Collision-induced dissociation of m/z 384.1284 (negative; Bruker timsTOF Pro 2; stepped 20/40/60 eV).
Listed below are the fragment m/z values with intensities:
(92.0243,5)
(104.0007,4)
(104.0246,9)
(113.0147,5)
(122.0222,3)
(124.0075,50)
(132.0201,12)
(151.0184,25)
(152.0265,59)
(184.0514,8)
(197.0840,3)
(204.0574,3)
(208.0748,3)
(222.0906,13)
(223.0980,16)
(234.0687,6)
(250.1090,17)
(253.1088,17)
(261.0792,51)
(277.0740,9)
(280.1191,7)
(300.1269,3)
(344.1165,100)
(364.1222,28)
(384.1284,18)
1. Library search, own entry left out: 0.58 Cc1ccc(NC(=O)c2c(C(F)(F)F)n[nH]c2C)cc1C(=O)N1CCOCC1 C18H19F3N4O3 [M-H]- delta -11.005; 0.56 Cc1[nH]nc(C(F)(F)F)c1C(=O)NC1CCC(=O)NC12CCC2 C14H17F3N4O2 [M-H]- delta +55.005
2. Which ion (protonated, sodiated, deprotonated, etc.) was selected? [M-H]-
3. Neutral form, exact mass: 385.1362
4. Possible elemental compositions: C16H18F3N5O3 (-1.3 ppm), C19H25F2NOS2 (+2.9 ppm), C14H15F4N9 (-7.7 ppm); 110 CHNOPSFCl formulas within 10 ppm
5. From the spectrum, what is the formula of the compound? C16H18F3N5O3
6. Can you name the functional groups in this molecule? amide, pyrazole, trifluoromethyl
7. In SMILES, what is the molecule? O=C(NC1(c2nc(C3CC3)no2)CCOCC1)c1ccnn1CC(F)(F)F
